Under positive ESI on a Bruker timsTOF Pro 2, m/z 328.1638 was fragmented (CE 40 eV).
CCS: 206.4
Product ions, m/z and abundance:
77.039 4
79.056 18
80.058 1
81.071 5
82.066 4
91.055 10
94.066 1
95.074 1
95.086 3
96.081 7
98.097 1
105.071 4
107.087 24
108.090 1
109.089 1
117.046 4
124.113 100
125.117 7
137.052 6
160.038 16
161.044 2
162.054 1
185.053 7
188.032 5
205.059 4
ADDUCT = [M+H]+
FORMULA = C16H20F3N3O
SMILES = NC1CC12CCC(NC(=O)Cc1cnccc1C(F)(F)F)CC2
